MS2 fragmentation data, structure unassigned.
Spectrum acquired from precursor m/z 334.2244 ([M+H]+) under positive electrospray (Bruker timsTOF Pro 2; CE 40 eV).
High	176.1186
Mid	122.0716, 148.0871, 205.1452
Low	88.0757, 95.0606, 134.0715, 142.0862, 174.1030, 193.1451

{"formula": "C17H27N5O2", "smiles": "C1CN(C(=O)CCNC2CCCN(c3ccc(C)nn3)C2)CCO1", "name": "3-{[1-(6-methylpyridazin-3-yl)piperidin-3-yl]amino}-1-(morpholin-4-yl)propan-1-one"}
